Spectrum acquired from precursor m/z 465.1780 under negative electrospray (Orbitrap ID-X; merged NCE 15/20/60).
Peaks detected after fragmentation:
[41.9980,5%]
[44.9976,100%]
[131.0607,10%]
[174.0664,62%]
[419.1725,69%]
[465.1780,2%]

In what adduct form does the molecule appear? [M+HCOO]-. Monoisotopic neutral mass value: 420.1798. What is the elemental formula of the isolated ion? C24H25N4O6-. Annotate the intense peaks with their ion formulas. 419.1725 C23H23N4O4-; 44.9976 CHO2-; 41.9980 CNO-. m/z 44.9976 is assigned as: CHO2-. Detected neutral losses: CH2O2 (formic acid from the adduct) to 419.1725. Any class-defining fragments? 41.9980 = cyanate. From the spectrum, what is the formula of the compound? C23H24N4O4. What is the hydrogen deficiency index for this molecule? 14. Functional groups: amide; aniline nitrogen; benzene ring; piperidine. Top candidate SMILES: Cc1ccccc1-c1noc(N2CCC(C(=O)NCc3ccc4c(c3)OCO4)CC2)n1. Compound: N-[(2H-1,3-BENZODIOXOL-5-YL)METHYL]-1-[3-(2-METHYLPHENYL)-1,2,4-OXADIAZOL-5-YL]PIPERIDINE-4-CARBOXAMIDE.
